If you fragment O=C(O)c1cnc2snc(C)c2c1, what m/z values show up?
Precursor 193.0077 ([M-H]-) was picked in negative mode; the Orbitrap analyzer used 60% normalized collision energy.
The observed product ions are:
>30%:
81.9752
5-30%:
123.0017	149.0172
<5%:
50.0032	56.9800	76.0187
